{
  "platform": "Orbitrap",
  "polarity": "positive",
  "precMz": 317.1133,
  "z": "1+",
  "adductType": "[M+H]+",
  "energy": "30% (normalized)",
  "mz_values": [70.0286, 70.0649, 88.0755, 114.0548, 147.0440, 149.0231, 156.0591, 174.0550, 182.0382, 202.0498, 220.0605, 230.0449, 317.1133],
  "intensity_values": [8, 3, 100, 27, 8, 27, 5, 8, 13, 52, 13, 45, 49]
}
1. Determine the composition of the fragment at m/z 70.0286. C3H4NO+
2. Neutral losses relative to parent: C4H9NO (morpholine) to 230.0449
3. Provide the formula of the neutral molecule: C16H16N2O5
4. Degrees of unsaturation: 10
5. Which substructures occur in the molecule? amide, benzene ring, morpholine
6. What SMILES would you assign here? O=C(Cc1cc(-c2ccc3c(c2)OCO3)on1)N1CCOCC1
